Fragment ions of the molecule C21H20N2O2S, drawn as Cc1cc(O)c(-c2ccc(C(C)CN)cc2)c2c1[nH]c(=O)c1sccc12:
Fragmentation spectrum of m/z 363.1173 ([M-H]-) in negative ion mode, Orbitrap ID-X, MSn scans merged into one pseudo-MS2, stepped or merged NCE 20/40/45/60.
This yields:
strong (>30%): 332.0736 [C20H14NO2S-] 363.1158 [C21H19N2O2S-]
medium (5-30%): 229.0196 [C12H7NO2S-] 317.0502 [C19H11NO2S-] 330.0582 [C20H12NO2S-] 333.0815 [C20H15NO2S-]
weak (<5%): 289.0557 [C18H11NOS-] 316.0426 [C19H10NO2S-] 329.0503 331.0658 [C20H13NO2S-]
